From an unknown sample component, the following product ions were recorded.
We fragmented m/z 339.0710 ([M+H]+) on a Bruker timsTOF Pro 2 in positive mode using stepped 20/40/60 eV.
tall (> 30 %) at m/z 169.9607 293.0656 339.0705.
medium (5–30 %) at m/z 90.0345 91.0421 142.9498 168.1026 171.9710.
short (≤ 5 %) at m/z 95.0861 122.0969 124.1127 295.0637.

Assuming [M+H]+, subtracting the adduct gives 339.0710 - 1.0073 = 338.0637 Da for the neutral.
Elemental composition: C15H19BrN2O2, +2.2 ppm, RDBE 7.
Interpreting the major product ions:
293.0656 C14H18BrN2+, loss of formic acid (or H2O + CO) (CH2O2)
169.9607 C6H5BrN+, loss of C9H15NO2
168.1026 C9H14NO2+, loss of C6H6BrN
91.0421 C6H5N+, loss of C9H15BrNO2
90.0345 C6H4N+, loss of C9H16BrNO2
Substructures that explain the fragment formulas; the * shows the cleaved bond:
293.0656 *C1C2CCCCC2CN1Cc1cncc(Br)c1
169.9607 *Cc1cncc(Br)c1
168.1026 *N1CC2CCCCC2C1C(=O)O
91.0421 *Cc1cncc(*)c1
So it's O=C(O)C1C2CCCCC2CN1Cc1cncc(Br)c1, which fits C15H19BrN2O2.
